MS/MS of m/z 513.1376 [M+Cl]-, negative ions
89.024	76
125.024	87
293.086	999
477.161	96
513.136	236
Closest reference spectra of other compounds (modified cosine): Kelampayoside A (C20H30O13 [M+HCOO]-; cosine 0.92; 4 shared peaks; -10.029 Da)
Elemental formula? C20H30O13
Major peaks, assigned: 477.161 C20H29O13-; 125.024 C6H5O3-; 89.024 C3H5O3-
Class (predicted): Organooxygen compounds / Carbohydrates and carbohydrate conjugates
Inferred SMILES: O(C)c1c(OC)cc(OC2OC(COC3OCC(O)C(O)C3O)C(O)C(O)C2O)cc1OC
So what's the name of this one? (2R,3S,4S,5R,6S)-2-[(3,4,5-trihydroxyoxan-2-yl)oxymethyl]-6-(3,4,5-trimethoxyphenoxy)oxane-3,4,5-triol
Instrument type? Orbitrap ID-X
Collision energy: NCE 20
